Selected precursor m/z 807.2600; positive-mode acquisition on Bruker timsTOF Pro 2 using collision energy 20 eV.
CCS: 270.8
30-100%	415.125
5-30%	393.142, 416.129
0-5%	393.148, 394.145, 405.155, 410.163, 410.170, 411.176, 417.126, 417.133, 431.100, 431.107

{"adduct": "[2M+Na]+", "formula": "C20H19F3N2O3", "rdbe": "11"}
